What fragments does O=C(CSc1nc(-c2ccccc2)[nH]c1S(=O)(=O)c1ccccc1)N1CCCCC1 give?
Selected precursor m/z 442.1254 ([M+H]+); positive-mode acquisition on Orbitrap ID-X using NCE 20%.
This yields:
m/z,Relative intensity
86.096,848
126.091,31
301.125,103
329.041,28
357.036,999
442.125,780
